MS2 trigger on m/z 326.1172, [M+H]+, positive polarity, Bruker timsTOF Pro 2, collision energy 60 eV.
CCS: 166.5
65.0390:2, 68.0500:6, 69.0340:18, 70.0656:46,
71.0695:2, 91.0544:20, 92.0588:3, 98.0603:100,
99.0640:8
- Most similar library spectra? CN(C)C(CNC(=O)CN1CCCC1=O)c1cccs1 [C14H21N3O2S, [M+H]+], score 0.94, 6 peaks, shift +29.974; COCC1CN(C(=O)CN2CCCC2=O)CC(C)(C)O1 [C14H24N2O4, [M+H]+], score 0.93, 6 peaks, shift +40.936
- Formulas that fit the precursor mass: C14H19N3O4S (+0.9 ppm), C6H19Cl2F2N9 (-2.9 ppm), C10H18F2N5O3P (-4.9 ppm); 56 CHNOPSFCl formulas within 10 ppm
- State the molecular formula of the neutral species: C14H19N3O4S
- Substructure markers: 91.0544 = benzyl/tropylium, 70.0656 = pyrrolinium (proline/pyrrolidine immonium)
- Functional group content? amide; lactam; sulfonamide; benzene ring
- SMILES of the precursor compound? CNS(=O)(=O)c1cccc(CNC(=O)CN2CCCC2=O)c1
